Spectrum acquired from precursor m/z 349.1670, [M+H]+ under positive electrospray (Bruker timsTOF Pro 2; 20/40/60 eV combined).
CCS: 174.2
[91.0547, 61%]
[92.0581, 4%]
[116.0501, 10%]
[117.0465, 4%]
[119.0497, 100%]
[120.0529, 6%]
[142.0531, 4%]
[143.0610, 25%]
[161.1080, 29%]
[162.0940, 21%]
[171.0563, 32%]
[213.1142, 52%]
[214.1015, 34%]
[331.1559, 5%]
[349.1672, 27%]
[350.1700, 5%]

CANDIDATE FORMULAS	C14H25ClF4N2O (+1.6 ppm), C20H20N4O2 (+3.2 ppm), C14H28ClF3N2S (-4.8 ppm); 59 CHNOPSFCl formulas within 10 ppm
FORMULA	C20H20N4O2
SMILES	Cc1cccc(C(=O)NCCNC(=O)c2cccc(-n3cccn3)c2)c1
